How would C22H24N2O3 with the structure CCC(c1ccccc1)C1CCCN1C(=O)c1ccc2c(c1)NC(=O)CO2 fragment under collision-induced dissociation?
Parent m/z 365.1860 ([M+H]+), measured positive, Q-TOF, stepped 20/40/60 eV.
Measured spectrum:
365.1864	49
176.0349	100
148.0402	21
106.0293	7
92.0500	4
91.0547	12
Collision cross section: 188.8
